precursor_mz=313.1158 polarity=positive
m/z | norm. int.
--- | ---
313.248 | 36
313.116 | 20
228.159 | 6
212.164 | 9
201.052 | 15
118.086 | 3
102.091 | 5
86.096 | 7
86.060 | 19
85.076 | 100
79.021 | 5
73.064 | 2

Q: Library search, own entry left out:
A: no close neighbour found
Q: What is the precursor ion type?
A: [M+H]+
Q: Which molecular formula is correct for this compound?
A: C15H15F3N2O2
Q: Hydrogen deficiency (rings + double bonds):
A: 8
Q: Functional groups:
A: amide, nitrile, benzene ring, trifluoromethyl
Q: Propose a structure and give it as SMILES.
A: N#CCCCNC(=O)C1Cc2ccccc2OC1C(F)(F)F
Q: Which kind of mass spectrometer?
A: Orbitrap ID-X
Q: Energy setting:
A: NCE 20
